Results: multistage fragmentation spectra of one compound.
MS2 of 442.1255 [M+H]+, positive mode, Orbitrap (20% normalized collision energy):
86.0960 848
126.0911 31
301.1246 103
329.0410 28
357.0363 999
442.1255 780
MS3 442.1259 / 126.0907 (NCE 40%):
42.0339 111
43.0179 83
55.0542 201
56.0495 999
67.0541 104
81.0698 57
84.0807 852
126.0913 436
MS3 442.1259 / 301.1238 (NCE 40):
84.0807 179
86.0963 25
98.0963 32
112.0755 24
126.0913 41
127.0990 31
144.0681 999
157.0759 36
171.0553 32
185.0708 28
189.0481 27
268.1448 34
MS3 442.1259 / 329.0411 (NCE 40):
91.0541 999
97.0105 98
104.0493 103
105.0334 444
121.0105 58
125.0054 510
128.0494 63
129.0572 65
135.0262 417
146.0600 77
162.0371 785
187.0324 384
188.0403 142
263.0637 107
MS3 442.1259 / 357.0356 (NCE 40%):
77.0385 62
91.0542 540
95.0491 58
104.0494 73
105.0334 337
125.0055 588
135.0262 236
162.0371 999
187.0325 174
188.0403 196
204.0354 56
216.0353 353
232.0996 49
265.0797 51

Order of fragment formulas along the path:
C22H24N3O3S2+, minus C15H12N2O2S2 gives C7H12NO+
C22H24N3O3S2+, minus C6H11NO gives C16H13N2O2S2+
C22H24N3O3S2+, minus C5H11N gives C17H13N2O3S2+
{"formula": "C22H23N3O3S2", "smiles": "O=C(CSc1nc(-c2ccccc2)[nH]c1S(=O)(=O)c1ccccc1)N1CCCCC1"}
